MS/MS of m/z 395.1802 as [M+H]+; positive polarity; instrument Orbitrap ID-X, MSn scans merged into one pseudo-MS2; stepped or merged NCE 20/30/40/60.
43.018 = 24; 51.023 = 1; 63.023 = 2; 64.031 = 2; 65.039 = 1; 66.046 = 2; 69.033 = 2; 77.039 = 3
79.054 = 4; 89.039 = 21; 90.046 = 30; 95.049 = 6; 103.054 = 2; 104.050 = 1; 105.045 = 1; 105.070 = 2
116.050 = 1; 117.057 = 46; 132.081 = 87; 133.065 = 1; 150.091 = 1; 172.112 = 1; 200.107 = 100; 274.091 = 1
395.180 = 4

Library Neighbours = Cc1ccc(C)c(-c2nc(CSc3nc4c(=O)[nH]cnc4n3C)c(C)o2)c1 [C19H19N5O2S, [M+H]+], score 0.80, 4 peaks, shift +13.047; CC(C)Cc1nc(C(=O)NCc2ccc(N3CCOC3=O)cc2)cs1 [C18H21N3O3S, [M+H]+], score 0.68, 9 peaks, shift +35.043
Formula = C23H26N2O2S
Fragments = 200.107 C13H14NO+; 132.081 C9H10N+; 90.046 C7H6+
Diagnostic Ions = 77.039 = phenyl
Smiles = c1cc(-c2nc(CSCC(=O)NCCc3ccccc3)c(C)o2)ccc1CC
Name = iCRT3
